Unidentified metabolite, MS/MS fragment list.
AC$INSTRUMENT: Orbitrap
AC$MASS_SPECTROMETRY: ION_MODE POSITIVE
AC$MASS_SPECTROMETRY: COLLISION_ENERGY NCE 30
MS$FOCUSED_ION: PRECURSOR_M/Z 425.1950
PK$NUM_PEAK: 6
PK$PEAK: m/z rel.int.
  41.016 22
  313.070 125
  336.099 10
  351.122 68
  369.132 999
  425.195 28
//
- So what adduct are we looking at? [M+H]+
- Empirical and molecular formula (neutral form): C25H28O6
- Class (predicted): Organoheterocyclic compounds > Benzopyrans
- What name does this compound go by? Cowaxanthone B
- Connectivity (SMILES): COc1cc2oc3cc(O)c(CC=C(C)C)c(O)c3c(=O)c2c(CC=C(C)C)c1OC
